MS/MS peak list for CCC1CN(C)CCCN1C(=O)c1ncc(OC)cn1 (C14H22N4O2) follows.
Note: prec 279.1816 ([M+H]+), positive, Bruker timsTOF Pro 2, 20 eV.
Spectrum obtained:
mz|Relative|ion
137.035|0.06|C6H5N2O2+
141.139|0.12|C8H17N2+
166.061|0.07|C7H8N3O2+
180.078|0.05|C8H10N3O2+
194.093|0.35|C9H12N3O2+
208.108|0.32|C10H14N3O2+
261.171|0.16|C14H21N4O+
279.182|1.00|C14H23N4O2+
Collision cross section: 163.5
